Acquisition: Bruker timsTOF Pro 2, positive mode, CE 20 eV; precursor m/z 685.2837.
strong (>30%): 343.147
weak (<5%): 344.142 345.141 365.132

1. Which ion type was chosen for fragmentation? [2M+H]+
2. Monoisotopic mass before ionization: 342.1391
3. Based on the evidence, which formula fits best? C16H20F2N2O4
4. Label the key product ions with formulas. 343.147 C16H21F2N2O4+
